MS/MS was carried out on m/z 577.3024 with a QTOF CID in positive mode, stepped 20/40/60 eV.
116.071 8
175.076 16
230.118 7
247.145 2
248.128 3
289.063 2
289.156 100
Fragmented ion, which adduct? [2M+H]+
Formula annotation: C16H20N2O3
Annotate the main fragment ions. 289.156 C16H21N2O3+, 230.118 C14H16NO2+, 175.076 C11H11O2+
Proposed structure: c1cc2c(cc1C(=O)NC1CN(C(C)=O)C1)CC(C)(C)O2
